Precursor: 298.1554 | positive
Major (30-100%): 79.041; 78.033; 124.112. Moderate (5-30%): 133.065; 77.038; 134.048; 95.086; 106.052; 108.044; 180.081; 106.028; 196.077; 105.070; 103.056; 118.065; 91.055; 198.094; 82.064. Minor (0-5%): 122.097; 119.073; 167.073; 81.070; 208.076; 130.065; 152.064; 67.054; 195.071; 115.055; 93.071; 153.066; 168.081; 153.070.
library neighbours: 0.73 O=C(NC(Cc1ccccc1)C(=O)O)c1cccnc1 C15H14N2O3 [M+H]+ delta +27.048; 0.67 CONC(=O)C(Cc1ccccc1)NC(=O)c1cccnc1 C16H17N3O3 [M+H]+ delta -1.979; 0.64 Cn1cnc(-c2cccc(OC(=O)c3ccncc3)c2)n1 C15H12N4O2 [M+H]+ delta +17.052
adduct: [M+H]+
formula: C17H19N3O2
precursor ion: C17H20N3O2+
smiles: CN(C)C(=O)C(Cc1ccccc1)NC(=O)c1cccnc1
instrument: Bruker timsTOF Pro 2
collision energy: 60 eV
ccs: 176.8
